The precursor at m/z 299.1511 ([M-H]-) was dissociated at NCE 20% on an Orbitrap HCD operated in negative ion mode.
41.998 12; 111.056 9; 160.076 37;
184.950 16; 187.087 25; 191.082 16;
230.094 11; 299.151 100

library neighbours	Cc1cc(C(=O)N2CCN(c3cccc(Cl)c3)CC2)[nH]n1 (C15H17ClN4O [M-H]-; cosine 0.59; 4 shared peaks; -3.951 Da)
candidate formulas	C16H28OS2 (+0.7 ppm), C16H20N4O2 (-0.8 ppm), C13H24ClF3N2 (+1.2 ppm), C8H24N6O4S (+1.3 ppm), C10H26Cl2N6 (-4.1 ppm); 15 CHNOPSFCl formulas within 5 ppm
formula	C16H20N4O2
groups	amide; methoxy; aniline nitrogen; benzene ring; piperazine; pyrazole
smiles	COc1cccc(N2CCN(C(=O)c3[nH]ncc3C)CC2)c1
